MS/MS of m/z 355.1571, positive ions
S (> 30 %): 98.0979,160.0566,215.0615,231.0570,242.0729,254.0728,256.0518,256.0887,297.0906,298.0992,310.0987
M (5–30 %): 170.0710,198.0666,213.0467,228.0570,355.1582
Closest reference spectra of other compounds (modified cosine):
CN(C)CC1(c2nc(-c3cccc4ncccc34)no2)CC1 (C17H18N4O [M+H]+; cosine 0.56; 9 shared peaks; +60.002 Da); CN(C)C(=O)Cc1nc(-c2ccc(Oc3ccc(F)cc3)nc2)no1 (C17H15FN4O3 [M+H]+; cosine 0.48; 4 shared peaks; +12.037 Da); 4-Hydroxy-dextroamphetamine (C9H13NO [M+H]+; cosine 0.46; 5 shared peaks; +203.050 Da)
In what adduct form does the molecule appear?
[M+H]+
Molecule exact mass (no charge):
354.1492
Empirical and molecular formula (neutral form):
C19H19FN4O2
Formula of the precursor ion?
C19H20FN4O2+
Which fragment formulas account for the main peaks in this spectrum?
310.0987 C17H13FN3O2+, 298.0992 C16H13FN3O2+, 297.0906 C16H12FN3O2+, 256.0887 C14H11FN3O+, 256.0518 C13H7FN3O2+, 254.0728 C14H9FN3O+, 242.0729 C13H9FN3O+, 98.0979 C6H12N+
Molecule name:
[(1-{3-[6-(4-fluorophenoxy)pyridin-3-yl]-1,2,4-oxadiazol-5-yl}cyclopropyl)methyl]dimethylamine
Which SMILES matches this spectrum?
CN(C)CC1(c2nc(-c3ccc(Oc4ccc(F)cc4)nc3)no2)CC1
Which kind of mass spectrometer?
Bruker timsTOF Pro 2
Collision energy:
40 eV
Collision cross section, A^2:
194.1
